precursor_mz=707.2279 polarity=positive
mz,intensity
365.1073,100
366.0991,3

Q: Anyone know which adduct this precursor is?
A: [2M+Na]+
Q: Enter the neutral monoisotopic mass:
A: 342.1191
Q: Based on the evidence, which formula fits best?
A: C16H17F3N2O3
Q: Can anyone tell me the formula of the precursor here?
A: C32H34F6N4NaO6+
Q: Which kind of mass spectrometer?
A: Bruker timsTOF Pro 2
Q: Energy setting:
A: stepped 20/40/60 eV
Q: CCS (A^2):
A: 242.3
